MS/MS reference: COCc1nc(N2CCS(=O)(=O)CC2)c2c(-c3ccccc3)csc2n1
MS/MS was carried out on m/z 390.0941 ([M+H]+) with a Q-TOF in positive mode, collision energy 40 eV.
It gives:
Dominant (>30%): [294.1064 266.0748 226.0688 225.0486]
Intermediate (5-30%): [358.0677 296.1045 293.0981 267.0844 265.0692 261.1248 260.1186 253.0714 252.0737 251.0629 227.0629 70.0654]
